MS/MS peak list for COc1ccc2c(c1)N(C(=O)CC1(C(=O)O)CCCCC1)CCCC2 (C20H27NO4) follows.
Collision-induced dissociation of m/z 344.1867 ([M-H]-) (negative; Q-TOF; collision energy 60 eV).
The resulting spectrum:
123.0813:999 131.0378:234 132.0456:281 139.1130:304 143.0506:244 158.0619:269 160.0779:753 166.1243:623
